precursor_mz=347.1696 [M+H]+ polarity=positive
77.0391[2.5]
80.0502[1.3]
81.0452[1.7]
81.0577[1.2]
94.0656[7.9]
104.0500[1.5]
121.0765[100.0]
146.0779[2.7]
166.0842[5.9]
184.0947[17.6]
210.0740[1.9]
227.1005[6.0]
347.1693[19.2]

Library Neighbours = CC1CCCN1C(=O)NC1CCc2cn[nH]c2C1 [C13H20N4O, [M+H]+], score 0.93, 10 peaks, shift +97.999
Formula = C15H21F3N4O2
Groups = alcohol; urea; pyrazole; trifluoromethyl
Smiles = O=C(NC1CCCc2cn[nH]c21)N1CCCC(O)(C(F)(F)F)CC1
Instrument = Bruker timsTOF Pro 2
Collision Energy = stepped 20/40/60 eV
Ccs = 176.7
